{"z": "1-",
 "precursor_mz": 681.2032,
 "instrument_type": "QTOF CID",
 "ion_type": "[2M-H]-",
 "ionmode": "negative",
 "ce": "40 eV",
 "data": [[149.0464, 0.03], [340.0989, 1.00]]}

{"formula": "C15H15N7OS", "fragments": "340.0989 C15H14N7OS-", "rdbe": "12"}
